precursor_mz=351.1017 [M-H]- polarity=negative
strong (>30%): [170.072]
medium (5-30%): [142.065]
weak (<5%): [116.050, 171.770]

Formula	C19H17ClN4O
Smiles	Cn1c(CC(=O)N2CCc3ccc(Cl)cc32)nnc1-c1ccccc1
Instrument	Bruker timsTOF Pro 2
Collision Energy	60 eV
Ccs	190.3
